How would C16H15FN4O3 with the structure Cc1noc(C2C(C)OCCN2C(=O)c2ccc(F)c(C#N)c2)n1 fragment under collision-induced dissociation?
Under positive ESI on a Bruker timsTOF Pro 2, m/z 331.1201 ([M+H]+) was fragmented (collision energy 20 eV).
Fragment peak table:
M/Z	norm. int. %	label
100.076	7	C5H10NO+
148.020	79	C8H3FNO+
247.088	100	C13H12FN2O2+
331.121	5	C16H16FN4O3+
